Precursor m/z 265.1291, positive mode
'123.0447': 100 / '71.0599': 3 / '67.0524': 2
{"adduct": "[M+H]+", "neutral_mass": "264.1222", "formula": "C12H16N4O3", "groups": "amide; furan", "name": "N-{[3-(dimethylamino)-1,2,4-oxadiazol-5-yl]methyl}-2,4-dimethylfuran-3-carboxamide", "smiles": "Cc1coc(C)c1C(=O)NCc1nc(N(C)C)no1", "instrument": "Bruker timsTOF Pro 2", "collision_energy": "40 eV", "ccs": "158.9"}
